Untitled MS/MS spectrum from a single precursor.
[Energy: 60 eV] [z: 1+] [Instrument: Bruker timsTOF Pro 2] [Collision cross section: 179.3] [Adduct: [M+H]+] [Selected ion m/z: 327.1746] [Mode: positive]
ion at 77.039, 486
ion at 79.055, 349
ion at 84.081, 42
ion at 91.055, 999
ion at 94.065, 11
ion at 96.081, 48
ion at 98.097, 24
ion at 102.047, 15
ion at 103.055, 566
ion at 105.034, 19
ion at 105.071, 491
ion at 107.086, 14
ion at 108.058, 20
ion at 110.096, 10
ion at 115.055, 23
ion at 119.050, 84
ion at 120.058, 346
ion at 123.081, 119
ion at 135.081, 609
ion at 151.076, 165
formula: C16H26N2O3S
smiles: O=S(=O)(c1cc(C)c(OC)cc1C)N1CCC(CNC)CC1
